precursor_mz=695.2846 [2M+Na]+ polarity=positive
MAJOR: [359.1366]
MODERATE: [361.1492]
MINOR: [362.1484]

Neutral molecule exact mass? 336.1474. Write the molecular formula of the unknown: C20H20N2O3. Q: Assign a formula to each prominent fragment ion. 359.1366 C20H20N2NaO3+. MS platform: Bruker timsTOF Pro 2. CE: 60 eV. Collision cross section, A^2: 257.3.
